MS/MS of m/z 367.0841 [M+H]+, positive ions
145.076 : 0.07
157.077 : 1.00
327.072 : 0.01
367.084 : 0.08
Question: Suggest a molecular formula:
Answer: C16H13F3N4OS
Question: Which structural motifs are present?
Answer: amide, benzene ring, pyrazole, thiazole, trifluoromethyl
Question: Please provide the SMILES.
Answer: Cc1nc(C(F)(F)F)sc1C(=O)NCc1ccc(-c2ccn[nH]2)cc1
Question: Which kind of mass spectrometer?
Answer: Bruker timsTOF Pro 2
Question: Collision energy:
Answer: 20 eV
Question: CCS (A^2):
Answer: 197.4
